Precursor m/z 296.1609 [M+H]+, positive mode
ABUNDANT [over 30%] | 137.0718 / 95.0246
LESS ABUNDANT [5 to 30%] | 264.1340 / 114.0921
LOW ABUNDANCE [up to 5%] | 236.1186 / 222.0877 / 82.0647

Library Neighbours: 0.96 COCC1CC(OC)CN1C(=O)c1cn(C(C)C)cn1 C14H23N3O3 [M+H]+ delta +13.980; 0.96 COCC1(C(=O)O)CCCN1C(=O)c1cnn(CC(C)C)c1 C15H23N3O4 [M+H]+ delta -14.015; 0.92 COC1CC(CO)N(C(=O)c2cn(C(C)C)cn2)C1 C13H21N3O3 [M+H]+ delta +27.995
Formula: C14H21N3O4
Fragments: 137.0718 C7H9N2O+, 114.0921 C6H12NO+, 95.0246 C4H3N2O+
Smiles: CCCn1cc(C(=O)N2CCCC2(COC)C(=O)O)cn1
Instrument: Bruker timsTOF Pro 2
Collision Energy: 40 eV
Ccs: 167.2
